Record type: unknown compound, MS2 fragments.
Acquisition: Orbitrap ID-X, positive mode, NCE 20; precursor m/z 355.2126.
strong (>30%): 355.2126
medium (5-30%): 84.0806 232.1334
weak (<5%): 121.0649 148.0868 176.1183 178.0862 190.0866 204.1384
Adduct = [M+H]+
Neutral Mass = 354.2056
Precursor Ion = C20H27N4O2+
Fragments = 232.1334 C14H18NO2+; 204.1384 C13H18NO+; 84.0806 C5H10N+
Formula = C20H26N4O2
Rdbe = 10
Groups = amide, aniline nitrogen, benzene ring, piperidine, pyrimidine
Smiles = Cc1cnc(N(C)C2CCCN(C(=O)COc3ccccc3C)C2)nc1
